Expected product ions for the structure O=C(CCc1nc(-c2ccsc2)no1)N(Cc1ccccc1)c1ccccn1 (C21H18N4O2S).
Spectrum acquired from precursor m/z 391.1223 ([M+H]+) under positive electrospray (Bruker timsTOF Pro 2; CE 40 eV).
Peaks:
91.054 ... 100 <C7H7+>; 100.022 ... 5; 125.017 ... 6 <C5H5N2S+>; 136.022 ... 16; 149.071 ... 4 <C8H9N2O+>; 151.033 ... 3 <C7H7N2S+>; 179.028 ... 38 <C8H7N2OS+>; 181.025 ... 2; 185.108 ... 9 <C12H13N2+>
Ion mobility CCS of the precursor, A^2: 186.6
